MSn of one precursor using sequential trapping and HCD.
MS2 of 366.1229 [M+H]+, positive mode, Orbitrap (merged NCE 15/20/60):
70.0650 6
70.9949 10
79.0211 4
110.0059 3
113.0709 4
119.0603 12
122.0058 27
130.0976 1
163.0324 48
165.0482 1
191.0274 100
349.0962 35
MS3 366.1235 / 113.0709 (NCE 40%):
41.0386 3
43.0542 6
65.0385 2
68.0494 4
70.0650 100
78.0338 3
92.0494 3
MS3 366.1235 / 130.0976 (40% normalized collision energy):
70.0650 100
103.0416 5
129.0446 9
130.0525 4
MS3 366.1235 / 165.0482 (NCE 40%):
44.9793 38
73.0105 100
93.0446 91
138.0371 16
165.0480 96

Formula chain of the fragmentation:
C15H20N5O4S+, minus C10H11N3O3S gives C5H9N2O+
C15H20N5O4S+, minus C10H8N2O3S gives C5H12N3O+
C15H20N5O4S+, minus C7H11N3O4 gives C8H9N2S+
- Give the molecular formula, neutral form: C15H19N5O4S
- Translate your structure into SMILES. O=C(O)C(CCCNC(N)=O)NC(=O)c1sc(-n2cccc2)nc1C
- Identify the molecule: EiM08-09953
